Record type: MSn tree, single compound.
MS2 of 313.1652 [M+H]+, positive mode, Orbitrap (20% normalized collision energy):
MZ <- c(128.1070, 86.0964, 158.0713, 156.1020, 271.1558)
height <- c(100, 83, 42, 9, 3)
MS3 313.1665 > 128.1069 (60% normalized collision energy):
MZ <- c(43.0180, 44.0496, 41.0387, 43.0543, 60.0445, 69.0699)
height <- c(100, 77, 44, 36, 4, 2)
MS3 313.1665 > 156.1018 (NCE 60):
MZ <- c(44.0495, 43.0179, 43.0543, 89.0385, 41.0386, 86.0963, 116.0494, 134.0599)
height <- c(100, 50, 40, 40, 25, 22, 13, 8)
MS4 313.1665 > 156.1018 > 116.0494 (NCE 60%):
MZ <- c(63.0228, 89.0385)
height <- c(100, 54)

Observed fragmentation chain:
C17H21N4O2+ -(C10H7N3O)-> C7H14NO+
- Formula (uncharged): C17H20N4O2
- SMILES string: CC(=O)NC(CC(C)C)c1nc(-c2ccc3[nH]ccc3c2)no1
